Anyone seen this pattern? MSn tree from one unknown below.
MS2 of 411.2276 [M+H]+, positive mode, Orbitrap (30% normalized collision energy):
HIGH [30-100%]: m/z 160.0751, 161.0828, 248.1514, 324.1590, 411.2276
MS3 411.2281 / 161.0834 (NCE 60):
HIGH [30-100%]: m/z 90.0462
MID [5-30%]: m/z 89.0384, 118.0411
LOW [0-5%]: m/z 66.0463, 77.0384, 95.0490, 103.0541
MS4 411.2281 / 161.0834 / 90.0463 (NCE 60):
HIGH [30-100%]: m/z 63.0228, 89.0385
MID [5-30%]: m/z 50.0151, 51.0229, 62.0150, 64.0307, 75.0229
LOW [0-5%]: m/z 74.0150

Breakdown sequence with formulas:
C24H31N2O4+, minus C14H20NO3 gives C10H11NO+, minus C3H5NO gives C7H6+
Deduce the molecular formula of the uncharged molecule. C24H30N2O4. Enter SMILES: c1ccc2c(c1OCc1ccc(C(=O)NCCN3CCOCC3)cc1)OC(C)(C)C2.
